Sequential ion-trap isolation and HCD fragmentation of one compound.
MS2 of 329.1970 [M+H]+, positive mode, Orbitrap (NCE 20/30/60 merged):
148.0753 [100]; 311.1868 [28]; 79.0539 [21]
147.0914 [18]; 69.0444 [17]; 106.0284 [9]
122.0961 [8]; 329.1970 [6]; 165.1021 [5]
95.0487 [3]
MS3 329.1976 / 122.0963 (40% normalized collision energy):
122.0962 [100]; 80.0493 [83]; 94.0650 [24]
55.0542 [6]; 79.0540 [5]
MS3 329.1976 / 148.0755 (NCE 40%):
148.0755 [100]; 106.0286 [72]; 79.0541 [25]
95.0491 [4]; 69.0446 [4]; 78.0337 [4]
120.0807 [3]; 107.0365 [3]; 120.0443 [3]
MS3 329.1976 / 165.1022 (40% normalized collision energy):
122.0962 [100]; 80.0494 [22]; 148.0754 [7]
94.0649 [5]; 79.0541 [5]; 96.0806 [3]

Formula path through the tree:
C18H25N4O2+, minus C10H13N3O2 gives C8H12N+
C18H25N4O2+, minus C9H15N3O gives C9H10NO+
C18H25N4O2+, minus C9H12N2O gives C9H13N2O+
{"formula": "C18H24N4O2", "smiles": "C1C(Cn2cccn2)CC(NC(=O)c2cc3n(c2)CCCC3)C1O"}
